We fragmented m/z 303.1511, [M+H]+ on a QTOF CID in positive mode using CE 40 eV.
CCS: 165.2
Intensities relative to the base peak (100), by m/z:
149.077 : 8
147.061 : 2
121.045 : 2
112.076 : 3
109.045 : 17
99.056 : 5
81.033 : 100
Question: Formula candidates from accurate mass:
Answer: C17H19FN2O2 (+2.5 ppm), C12H20ClFN6 (+5.4 ppm), C14H23FN2O2S (-8.6 ppm); 30 CHNOPSFCl formulas within 10 ppm
Question: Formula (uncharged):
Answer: C17H19FN2O2
Question: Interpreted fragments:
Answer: 149.077 C10H10F+; 109.045 C7H6F+; 81.033 C5H5O+
Question: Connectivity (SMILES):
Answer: c1ccc(F)c(C2(CNC(=O)N(C)Cc3ccco3)CC2)c1
